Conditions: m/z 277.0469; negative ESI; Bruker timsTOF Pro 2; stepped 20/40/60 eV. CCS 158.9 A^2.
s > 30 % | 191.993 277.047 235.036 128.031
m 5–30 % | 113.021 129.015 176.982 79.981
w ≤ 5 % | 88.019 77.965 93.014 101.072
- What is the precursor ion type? [M-H]-
- State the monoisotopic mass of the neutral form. 278.0537
- Formula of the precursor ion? C10H11F2N2O3S-
- What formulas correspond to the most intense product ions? 235.036 C8H9F2N2O2S-, 191.993 C6H4F2NO2S-, 176.982 C6H3F2O2S-, 113.021 C6H3F2-, 79.981 H2NO2S-
- Any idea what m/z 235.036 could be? C8H9F2N2O2S-
- Which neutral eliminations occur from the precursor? C2H2O (ketene) to 235.036
- Anyone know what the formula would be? C10H12F2N2O3S
- Rings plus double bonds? 5
- What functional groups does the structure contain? amide; sulfonamide; benzene ring; aryl fluoride
- SMILES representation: Fc1ccc(S(=O)(=O)NCCNC(C)=O)cc1F
